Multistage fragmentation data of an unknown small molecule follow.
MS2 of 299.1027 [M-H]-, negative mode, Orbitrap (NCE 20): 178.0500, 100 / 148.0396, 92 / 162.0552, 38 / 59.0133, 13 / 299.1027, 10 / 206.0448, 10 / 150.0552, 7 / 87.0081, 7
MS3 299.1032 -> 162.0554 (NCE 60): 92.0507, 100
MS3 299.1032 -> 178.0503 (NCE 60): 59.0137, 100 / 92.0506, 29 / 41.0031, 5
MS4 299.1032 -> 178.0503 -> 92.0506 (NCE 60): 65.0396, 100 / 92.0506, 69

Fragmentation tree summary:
C16H15N2O4- -(C7H7NO2)-> C9H8NO2-
C16H15N2O4- -(C7H7NO)-> C9H8NO3- -(C3H2O3)-> C6H6N-
Q: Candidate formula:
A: C16H16N2O4
Q: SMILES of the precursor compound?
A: O=C(Nc1ccccc1)C(O)C(O)C(=O)Nc1ccccc1
